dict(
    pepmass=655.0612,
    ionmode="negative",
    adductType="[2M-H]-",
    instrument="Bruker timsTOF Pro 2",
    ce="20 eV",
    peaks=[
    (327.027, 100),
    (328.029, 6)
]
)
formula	C10H11F3N2O5S
